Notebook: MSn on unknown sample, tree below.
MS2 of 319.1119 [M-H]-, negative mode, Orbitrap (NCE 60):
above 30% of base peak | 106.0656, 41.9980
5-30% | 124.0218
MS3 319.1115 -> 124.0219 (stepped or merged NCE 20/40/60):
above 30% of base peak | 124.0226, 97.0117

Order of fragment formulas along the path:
C16H19N2O3S- -(C10H13NO3)-> C6H6NS-
Suggest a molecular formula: C16H20N2O3S. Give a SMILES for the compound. Cc1ccccc1NC(=O)NCC(OCCO)c1cccs1.
